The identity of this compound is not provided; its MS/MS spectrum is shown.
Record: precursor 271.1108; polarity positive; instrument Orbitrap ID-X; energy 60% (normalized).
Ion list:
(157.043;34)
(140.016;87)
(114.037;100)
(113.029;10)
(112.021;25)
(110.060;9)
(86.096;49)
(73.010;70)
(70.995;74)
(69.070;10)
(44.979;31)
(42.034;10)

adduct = [M+H]+
neutral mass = 270.1038
precursor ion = C12H19N2O3S+
fragments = 157.043 C6H9N2OS+; 140.016 C6H6NOS+; 114.037 C5H8NS+; 112.021 C5H6NS+; 86.096 C5H12N+
formula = C12H18N2O3S
rdbe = 5
groups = carboxylic acid; amide; thiazole
smiles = Cc1nc(C)c(C(=O)NC(C)(C(=O)O)C(C)C)s1
